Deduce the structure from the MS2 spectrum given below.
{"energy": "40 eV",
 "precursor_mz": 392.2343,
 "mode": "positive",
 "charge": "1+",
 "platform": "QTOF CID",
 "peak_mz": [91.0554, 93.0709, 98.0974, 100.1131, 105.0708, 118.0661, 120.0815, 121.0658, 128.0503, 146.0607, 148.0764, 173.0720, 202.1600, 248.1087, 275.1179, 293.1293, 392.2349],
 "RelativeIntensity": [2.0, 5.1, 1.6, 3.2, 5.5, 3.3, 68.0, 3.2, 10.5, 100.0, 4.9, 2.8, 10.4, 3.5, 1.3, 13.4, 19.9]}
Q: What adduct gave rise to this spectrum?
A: [M+H]+
Q: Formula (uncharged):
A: C24H29N3O2
Q: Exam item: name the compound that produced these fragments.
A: N-({2-[(4-methylpiperidin-1-yl)methyl]phenyl}methyl)-2-oxo-1,2,3,4-tetrahydroquinoline-4-carboxamide
Q: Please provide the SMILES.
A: CC1CCN(Cc2ccccc2CNC(=O)C2CC(=O)Nc3ccccc32)CC1
